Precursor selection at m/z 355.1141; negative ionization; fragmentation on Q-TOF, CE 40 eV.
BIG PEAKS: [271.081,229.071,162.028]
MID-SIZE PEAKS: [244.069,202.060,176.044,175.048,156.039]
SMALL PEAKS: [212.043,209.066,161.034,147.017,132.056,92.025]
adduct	[M-H]-
candidate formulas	C14H15F3N6O2 (+1.5 ppm), C15H26ClFO4S (-3.0 ppm), C11H22ClFN6O2S (+4.6 ppm); 99 CHNOPSFCl formulas within 10 ppm
formula	C14H15F3N6O2
fragments	271.081 C11H10F3N4O-; 229.071 C9H8F3N4-; 162.028 C5H3F3N3-
smiles	c1cnc(N2CCC(NC(C)=O)(c3nc(C)no3)C2)nc1C(F)(F)F
